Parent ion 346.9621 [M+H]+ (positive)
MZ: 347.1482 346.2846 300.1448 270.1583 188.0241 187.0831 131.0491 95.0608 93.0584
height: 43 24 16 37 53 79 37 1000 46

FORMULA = C12H12BrClN2OS
SMILES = Cn1nccc1CS(=O)Cc1cc(Br)ccc1Cl
INSTRUMENT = Bruker timsTOF Pro 2
COLLISION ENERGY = stepped 20/40/60 eV
CCS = 190.6
